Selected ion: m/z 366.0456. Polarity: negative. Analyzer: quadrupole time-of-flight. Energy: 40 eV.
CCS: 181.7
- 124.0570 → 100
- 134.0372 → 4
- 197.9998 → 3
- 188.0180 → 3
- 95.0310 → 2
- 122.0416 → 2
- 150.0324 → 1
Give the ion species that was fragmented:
[M-H]-
Mass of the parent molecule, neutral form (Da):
367.0526
Possible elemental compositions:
C16H14FNO6S (+0.8 ppm), C8H10F5N5O6 (-6.1 ppm), C12H15F6NOS2 (+8.0 ppm), C14H9ClF3N7 (-8.5 ppm), C9H15Cl2N9OS (+8.6 ppm); 142 CHNOPSFCl formulas within 10 ppm
Molecular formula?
C16H14FNO6S
PRECURSOR_FORMULA:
C16H13FNO6S-
double_bond_equivalents:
10
Candidate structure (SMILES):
CN(c1ccc(F)cc1)S(=O)(=O)c1cc2c(c(C(=O)O)c1)OCCO2
